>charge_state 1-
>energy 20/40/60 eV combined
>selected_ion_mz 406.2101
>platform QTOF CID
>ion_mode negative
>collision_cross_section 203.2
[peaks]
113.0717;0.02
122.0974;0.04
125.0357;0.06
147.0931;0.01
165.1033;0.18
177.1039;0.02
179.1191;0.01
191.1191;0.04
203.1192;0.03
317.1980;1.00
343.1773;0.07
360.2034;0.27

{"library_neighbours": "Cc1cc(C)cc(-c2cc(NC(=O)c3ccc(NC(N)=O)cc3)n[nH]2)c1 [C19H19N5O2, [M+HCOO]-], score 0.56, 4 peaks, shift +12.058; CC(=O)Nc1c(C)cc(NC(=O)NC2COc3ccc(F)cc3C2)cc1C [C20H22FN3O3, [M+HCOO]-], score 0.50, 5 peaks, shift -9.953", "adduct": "[M+HCOO]-", "neutral_mass": "361.2114", "candidate_formulas": "C18H27N5O3 (+1.4 ppm), C15H31ClF3N3O (+3.1 ppm), C16H32N3O4P (-3.2 ppm), C13H25F2N9O (-8.6 ppm), C18H32FNO3S (+8.9 ppm); 25 CHNOPSFCl formulas within 10 ppm", "formula": "C18H27N5O3", "smiles": "CC(C)Cc1c[nH]c(C(=O)N2CC(N(C)C(=O)C3(NC(N)=O)CC3)C2)c1"}
